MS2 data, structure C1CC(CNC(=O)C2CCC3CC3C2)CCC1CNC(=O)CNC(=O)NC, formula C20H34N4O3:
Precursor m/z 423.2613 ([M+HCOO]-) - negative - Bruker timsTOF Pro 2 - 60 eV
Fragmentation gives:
**Big peaks (>30%)** 138.0922 [C8H12NO-] 320.2359 [C18H30N3O2-]
**Mid-size peaks (5-30%)** 73.0410 [C2H5N2O-] 181.1341 [C10H17N2O-] 246.1862 [C16H24NO-] 263.2147 [C16H27N2O-]
